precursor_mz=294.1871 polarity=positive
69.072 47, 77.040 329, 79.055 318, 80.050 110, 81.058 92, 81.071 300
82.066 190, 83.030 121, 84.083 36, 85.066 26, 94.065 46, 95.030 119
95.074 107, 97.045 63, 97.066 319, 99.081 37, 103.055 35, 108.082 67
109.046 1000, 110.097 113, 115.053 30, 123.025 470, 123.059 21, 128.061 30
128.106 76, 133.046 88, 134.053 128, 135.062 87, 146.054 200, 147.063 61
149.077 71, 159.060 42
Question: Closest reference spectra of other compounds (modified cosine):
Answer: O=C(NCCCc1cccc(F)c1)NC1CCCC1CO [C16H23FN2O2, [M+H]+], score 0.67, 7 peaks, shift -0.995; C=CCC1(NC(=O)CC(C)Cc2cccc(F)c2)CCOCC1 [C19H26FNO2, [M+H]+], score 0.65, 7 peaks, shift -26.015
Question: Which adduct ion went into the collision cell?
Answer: [M+H]+
Question: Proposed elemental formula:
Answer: C17H24FNO2
Question: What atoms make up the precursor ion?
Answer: C17H25FNO2+
Question: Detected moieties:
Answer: secondary amine, benzene ring, aryl fluoride
Question: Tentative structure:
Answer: CC(NCC1CCOC1c1ccc(F)cc1)C1CCOC1
Question: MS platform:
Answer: Bruker timsTOF Pro 2
Question: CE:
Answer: 60 eV
Question: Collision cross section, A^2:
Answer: 166.5
